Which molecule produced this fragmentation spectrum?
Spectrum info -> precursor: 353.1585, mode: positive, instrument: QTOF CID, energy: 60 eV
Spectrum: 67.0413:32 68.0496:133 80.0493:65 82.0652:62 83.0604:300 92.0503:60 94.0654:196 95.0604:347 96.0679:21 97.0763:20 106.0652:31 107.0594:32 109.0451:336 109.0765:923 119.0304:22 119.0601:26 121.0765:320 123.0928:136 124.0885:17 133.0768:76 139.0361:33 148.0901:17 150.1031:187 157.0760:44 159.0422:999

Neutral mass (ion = [M+H]+): 353.1585 - 1.0073 = 352.1512 Da.
Of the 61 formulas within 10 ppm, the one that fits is C17H19F3N4O (+0.4 ppm, RDBE 9).
Assigned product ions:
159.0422 C8H6F3+, loss of C9H14N4O
121.0765 C7H9N2+, loss of C10H11F3N2O
109.0765 C6H9N2+, loss of C11H11F3N2O
109.0451 C7H6F+, loss of C10H14F2N4O
95.0604 C5H7N2+, loss of C12H13F3N2O
Each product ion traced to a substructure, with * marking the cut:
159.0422 *Cc1ccccc1C(F)(F)F
109.0765 *CC(*)c1cn(C)cn1
95.0604 *C(*)c1cn(C)cn1
The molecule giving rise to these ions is Cn1cnc(C2CN(C(=O)Cc3ccccc3C(F)(F)F)CC2N)c1 (C17H19F3N4O).
